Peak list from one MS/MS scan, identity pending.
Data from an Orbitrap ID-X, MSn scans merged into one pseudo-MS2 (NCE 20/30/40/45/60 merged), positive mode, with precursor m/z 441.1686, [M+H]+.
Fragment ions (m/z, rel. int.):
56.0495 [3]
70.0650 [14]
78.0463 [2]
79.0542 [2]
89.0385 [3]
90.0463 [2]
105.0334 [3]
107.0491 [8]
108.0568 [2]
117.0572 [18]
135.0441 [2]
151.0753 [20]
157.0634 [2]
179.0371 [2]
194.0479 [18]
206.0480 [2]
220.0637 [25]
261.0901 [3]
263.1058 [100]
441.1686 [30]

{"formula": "C23H25ClN4O3", "smiles": "C1CN(C(=O)Cc2ccc(OC)c(OC)c2)CCN1c1nccn1-c1cccc(Cl)c1"}
